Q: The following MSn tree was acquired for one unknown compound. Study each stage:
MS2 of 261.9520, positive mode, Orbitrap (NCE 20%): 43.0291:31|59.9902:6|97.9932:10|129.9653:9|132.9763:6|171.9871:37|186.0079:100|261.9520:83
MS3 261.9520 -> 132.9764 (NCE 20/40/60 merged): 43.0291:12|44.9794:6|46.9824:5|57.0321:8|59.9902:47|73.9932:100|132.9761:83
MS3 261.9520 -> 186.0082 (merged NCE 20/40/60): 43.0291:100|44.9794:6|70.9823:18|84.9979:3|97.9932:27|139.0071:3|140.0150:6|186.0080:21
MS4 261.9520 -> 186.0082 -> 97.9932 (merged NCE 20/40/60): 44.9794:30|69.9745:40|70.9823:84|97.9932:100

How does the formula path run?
C5H4N5O2S3+ -(C3HN2O2S)-> C2H3N3S2+
1. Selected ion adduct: [M+H]+
2. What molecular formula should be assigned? C5H3N5O2S3
3. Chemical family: Organosulfur compounds > Thioethers > Aryl thioethers
4. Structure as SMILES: Nc1nnc(Sc2ncc([N+](=O)[O-])s2)s1
